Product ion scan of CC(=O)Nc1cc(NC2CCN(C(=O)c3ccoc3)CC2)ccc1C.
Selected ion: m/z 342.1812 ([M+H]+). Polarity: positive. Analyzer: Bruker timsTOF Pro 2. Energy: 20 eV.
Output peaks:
342.1816   32; 300.1712   8; 178.0870   100; 177.1029   61; 166.0866   5; 165.1024   6; 124.0394   3; 95.0131   19
